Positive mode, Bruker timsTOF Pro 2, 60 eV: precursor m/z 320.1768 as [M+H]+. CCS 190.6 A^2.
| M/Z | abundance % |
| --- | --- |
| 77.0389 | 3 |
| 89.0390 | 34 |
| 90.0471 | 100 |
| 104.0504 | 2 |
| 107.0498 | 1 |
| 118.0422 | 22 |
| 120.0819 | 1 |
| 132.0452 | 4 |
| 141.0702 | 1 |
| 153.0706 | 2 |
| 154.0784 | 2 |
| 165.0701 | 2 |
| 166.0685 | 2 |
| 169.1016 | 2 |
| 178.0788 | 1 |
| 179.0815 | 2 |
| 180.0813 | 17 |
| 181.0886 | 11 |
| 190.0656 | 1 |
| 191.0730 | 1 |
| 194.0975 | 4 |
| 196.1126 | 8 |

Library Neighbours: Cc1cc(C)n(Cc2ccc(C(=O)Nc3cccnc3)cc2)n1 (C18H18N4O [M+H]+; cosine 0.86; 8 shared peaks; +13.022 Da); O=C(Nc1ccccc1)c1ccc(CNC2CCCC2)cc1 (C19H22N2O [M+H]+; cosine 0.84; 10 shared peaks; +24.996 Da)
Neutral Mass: 319.1685
Candidate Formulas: C9H24ClF2N7O (-1.2 ppm), C12H25F4N3S (-3.2 ppm), C20H21N3O (+3.3 ppm), C16H27ClFNO2 (-6.0 ppm), C9H23F2N5O5 (+8.8 ppm); 21 CHNOPSFCl formulas within 10 ppm
Formula: C20H21N3O
Precursor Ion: C20H22N3O+
Fragments: 196.1126 C14H14N+; 194.0975 C14H12N+; 181.0886 C13H11N+; 180.0813 C13H10N+; 132.0452 C8H6NO+; 90.0471 C7H6+; 89.0390 C7H5+; 77.0389 C6H5+
Groups: amide, benzene ring, pyrazole
Smiles: Cc1cccc(NC(=O)c2ccc(Cn3nc(C)cc3C)cc2)c1
